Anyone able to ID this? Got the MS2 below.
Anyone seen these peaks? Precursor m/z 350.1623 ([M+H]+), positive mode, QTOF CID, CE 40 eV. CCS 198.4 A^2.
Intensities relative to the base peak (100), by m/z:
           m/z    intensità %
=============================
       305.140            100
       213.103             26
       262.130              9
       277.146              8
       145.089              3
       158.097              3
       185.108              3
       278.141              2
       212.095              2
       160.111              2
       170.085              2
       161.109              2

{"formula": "C19H19N5O2", "smiles": "Cc1cc(C)cc(-n2nc(C(=O)Nc3ccc(C(N)=O)nc3)cc2C)c1"}
